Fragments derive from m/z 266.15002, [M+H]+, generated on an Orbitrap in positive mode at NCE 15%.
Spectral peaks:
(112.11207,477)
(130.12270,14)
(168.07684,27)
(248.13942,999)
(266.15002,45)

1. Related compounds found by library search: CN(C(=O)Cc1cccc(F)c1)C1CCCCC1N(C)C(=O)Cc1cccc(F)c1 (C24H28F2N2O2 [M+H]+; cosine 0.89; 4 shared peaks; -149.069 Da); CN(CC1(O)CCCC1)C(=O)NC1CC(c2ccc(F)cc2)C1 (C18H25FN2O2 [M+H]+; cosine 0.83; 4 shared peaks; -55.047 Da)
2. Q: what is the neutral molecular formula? C13H19N3O3
3. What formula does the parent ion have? C13H20N3O3+
4. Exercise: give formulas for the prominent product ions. 248.13942 C13H18N3O2+, 112.11207 C7H14N+
5. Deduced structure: CN(CC1(O)CCCC1)C(=O)c1cc(C(N)=O)c[nH]1
6. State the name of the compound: N2-[(1-hydroxycyclopentyl)methyl]-N2-methyl-1H-pyrrole-2,4-dicarboxamide
